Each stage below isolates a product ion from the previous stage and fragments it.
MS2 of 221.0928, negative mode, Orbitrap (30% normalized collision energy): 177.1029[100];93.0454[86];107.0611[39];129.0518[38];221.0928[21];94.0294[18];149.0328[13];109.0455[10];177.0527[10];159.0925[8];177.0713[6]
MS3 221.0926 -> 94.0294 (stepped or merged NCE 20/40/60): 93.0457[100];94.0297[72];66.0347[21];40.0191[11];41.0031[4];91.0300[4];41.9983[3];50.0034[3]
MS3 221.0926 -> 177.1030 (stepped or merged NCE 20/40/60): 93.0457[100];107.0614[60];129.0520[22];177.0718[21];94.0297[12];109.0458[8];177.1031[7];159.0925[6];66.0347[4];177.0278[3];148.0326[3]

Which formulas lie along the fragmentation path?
C11H13N2O3- -(C6H9NO2)-> C5H4NO-
C11H13N2O3- -(CO2)-> C10H13N2O-
{"adduct": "[M-H]-", "formula": "C11H14N2O3", "smiles": "O=C(O)c1ccnc(N2CCCC2CO)c1", "name": "2-[2-(hydroxymethyl)pyrrolidin-1-yl]pyridine-4-carboxylic acid"}
